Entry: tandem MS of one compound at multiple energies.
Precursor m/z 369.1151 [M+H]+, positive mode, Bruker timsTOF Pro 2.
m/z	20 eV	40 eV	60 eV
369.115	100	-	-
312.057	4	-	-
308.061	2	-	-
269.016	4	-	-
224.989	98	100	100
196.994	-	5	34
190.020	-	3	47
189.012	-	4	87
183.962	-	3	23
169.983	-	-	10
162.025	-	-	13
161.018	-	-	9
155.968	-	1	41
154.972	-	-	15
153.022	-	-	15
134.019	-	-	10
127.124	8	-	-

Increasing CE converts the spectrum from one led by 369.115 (C16H22ClN4O2S+) to one led by 224.989 (C9H6ClN2OS+).
{"fragments": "224.989 C9H6ClN2OS+, 196.994 C8H6ClN2S+, 189.012 C9H5N2OS+, 162.025 C8H6N2S+", "formula": "C16H21ClN4O2S", "smiles": "CC1CN(C(=O)c2cn(C)nc2-c2ccc(Cl)s2)CCN1CCO"}
